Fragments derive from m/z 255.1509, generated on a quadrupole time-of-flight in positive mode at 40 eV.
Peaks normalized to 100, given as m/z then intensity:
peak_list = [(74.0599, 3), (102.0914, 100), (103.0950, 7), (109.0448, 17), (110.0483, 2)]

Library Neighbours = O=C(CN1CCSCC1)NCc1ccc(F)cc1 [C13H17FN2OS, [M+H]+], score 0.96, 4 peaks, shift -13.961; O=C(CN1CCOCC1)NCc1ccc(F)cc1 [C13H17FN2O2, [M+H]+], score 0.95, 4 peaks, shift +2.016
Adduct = [M+H]+
Neutral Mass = 254.1431
Formula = C13H19FN2O2
Smiles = C(C(=O)NCc1ccc(F)cc1)N(CC)CCO
Name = 2-[ethyl(2-hydroxyethyl)amino]-N-[(4-fluorophenyl)methyl]acetamide
